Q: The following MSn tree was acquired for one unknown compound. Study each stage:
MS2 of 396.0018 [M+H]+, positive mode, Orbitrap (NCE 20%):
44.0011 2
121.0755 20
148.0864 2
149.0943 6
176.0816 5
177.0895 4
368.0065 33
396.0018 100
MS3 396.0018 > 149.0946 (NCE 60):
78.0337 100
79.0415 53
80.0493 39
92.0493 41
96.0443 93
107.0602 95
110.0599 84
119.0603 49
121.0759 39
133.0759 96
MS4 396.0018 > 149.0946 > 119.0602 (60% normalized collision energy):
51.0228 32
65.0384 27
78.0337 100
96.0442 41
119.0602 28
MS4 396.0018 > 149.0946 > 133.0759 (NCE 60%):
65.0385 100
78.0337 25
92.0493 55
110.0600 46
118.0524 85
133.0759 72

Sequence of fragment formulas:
C15H15BrN3O3S+ -(C7H4BrO3S)-> C8H11N3+ -(CH4N)-> C7H7N2+
C15H15BrN3O3S+ -(C7H4BrO3S)-> C8H11N3+ -(H2N)-> C8H9N2+
Formula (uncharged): C15H14BrN3O3S. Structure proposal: O=C1CN(S(=O)(=O)c2ccc(Br)cc2)CCN1c1ccccn1.
